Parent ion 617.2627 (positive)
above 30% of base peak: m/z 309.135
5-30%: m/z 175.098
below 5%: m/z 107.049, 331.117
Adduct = [2M+H]+
Formula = C17H16N4O2
Fragments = 309.135 C17H17N4O2+; 175.098 C9H11N4+
Smiles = Cn1cnc(-c2cccc(NC(=O)Cc3ccc(O)cc3)c2)n1
Instrument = Bruker timsTOF Pro 2
Collision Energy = 20/40/60 eV combined
Ccs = 251.2
